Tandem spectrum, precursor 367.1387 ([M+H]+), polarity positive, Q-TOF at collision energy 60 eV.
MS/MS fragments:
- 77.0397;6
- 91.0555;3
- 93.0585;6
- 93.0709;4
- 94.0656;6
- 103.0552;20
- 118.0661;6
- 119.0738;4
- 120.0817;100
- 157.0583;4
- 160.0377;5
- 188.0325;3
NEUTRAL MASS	366.1304
PRECURSOR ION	C17H18F3N4O2+
FRAGMENTS	160.0377 C7H5F3N+, 94.0656 C6H8N+
FORMULA	C17H17F3N4O2
GROUPS	amide; urea; benzene ring; pyridine; trifluoromethyl
SMILES	Cc1nc(C(F)(F)F)ccc1C(=O)NC(C)c1ccc(NC(N)=O)cc1
